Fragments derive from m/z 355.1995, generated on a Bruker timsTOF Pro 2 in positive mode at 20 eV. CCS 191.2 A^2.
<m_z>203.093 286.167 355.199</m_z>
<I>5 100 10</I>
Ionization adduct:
[M+H]+
Which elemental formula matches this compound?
C17H22N8O
How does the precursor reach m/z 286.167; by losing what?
C2H3N3
Which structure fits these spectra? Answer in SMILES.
Cc1nn(C)c(C)c1-c1cc(C(=O)N2CCCC2Cn2cncn2)[nH]n1
